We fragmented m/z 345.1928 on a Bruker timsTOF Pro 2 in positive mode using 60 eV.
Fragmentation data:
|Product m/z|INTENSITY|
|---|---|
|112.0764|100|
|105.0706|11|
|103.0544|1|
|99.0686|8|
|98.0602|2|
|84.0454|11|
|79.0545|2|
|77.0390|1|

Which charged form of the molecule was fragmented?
[M+H]+
Report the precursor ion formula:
C18H25N4O3+
MS2 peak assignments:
112.0764 C6H10NO+; 105.0706 C8H9+; 84.0454 C4H6NO+
To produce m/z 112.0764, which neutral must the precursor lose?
C12H15N3O2
Suggest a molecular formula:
C18H24N4O3
Total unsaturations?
9
Deduced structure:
Cc1cccc(CNC(=O)CN2CCOC(C)C2c2nc(C)no2)c1
